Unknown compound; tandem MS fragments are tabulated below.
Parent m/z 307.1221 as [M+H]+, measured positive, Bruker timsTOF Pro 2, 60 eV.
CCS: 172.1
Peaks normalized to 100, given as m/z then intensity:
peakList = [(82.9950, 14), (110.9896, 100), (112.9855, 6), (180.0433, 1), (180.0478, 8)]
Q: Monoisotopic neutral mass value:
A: 306.1150
Q: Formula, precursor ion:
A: C14H19N4O2S+
Q: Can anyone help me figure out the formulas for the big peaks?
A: 180.0478 C9H10NOS+, 110.9896 C5H3OS+, 82.9950 C4H3S+
Q: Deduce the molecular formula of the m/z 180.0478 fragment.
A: C9H10NOS+
Q: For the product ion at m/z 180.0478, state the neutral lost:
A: C5H9N3O
Q: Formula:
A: C14H18N4O2S
Q: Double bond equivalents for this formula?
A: 8
Q: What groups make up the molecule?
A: amide; tertiary amine; piperazine; thiophene
Q: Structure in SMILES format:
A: Cc1nnc(C(C)N2CCN(C(=O)c3ccsc3)CC2)o1
